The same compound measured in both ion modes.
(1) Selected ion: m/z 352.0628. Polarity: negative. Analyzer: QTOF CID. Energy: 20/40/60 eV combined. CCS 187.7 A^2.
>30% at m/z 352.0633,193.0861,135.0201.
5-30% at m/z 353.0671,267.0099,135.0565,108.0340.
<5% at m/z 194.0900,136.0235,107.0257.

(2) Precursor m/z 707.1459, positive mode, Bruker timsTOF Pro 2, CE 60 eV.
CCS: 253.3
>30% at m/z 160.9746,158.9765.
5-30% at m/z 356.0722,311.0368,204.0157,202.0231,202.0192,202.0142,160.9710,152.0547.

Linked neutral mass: 353.0701 from 352.0628 as [M-H]-, 353.0693 from 707.1459 as [2M+H]+
formula: C16H17Cl2N3O2
fragments: from the [2M+H]+ precursor, 158.9765 C7H5Cl2+
smiles: CC(N)CC(=O)Nc1ccc(=O)n(Cc2ccc(Cl)c(Cl)c2)c1
name: 3-amino-N-{1-[(3,4-dichlorophenyl)methyl]-6-oxo-1,6-dihydropyridin-3-yl}butanamide
